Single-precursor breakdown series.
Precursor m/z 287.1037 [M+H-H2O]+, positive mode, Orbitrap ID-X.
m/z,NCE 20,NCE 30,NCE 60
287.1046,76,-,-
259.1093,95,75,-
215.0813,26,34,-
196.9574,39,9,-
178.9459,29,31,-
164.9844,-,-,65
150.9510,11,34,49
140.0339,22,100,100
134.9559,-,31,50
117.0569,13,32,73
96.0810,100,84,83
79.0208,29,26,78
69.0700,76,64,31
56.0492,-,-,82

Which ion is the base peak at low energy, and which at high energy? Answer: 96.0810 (C6H10N+) and 140.0339 (C6H6NO3+), respectively.
{"fragments": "259.1093 C14H15N2O3+, 215.0813 C12H11N2O2+, 140.0339 C6H6NO3+, 117.0569 C8H7N+, 96.0810 C6H10N+, 56.0492 C3H6N+", "formula": "C15H16N2O5", "smiles": "CCOc1ccc(NC(=O)CCc2ocnc2C(=O)O)cc1"}
